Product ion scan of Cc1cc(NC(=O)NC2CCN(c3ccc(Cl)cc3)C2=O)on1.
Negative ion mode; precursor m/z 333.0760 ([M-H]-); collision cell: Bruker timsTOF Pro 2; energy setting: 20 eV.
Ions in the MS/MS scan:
333.076 100 C15H14ClN4O3-
290.069 6 C14H13ClN3O2-
235.028 90 C11H8ClN2O2-
179.038 17 C9H8ClN2-
97.041 91 C4H5N2O-
Ion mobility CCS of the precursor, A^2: 182.3
